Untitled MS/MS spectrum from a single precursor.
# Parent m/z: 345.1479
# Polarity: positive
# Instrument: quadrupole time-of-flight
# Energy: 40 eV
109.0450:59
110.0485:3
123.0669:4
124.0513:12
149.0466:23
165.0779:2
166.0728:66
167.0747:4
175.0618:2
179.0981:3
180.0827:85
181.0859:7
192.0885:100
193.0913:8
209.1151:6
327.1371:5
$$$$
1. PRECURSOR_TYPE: [M+H]+
2. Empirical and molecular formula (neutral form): C16H17FN6O2
3. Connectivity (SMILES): Cn1ncc2c(=O)[nH]c(NCCNC(=O)Cc3ccc(F)cc3)nc21
